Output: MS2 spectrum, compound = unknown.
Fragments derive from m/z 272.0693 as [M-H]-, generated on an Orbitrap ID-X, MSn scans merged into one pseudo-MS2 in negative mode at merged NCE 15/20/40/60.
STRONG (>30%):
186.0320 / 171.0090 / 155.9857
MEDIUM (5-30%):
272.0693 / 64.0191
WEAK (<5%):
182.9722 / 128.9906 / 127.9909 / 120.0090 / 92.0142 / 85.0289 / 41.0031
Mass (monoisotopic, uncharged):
273.0768
Which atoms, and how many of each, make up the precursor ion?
C12H15ClNO4-
Identify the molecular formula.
C12H16ClNO4
Connectivity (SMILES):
COc1cc(NC(=O)CCCO)c(OC)cc1Cl
